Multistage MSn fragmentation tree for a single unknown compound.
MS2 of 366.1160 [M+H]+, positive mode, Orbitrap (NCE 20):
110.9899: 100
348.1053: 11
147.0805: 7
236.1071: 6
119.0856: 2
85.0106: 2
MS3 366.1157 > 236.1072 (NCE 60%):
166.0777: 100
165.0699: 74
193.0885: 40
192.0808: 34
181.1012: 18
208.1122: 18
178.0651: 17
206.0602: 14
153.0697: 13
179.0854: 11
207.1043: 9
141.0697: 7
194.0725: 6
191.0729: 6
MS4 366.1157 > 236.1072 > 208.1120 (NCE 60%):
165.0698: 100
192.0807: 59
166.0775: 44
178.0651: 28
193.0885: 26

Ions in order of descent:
C21H20NO3S+ -(C5H6O2S)-> C16H14NO+ -(CO)-> C15H14N+
formula	C21H19NO3S
smiles	Cc1ccc(C(=O)COc2cccc(NC(=O)c3cccs3)c2)cc1C
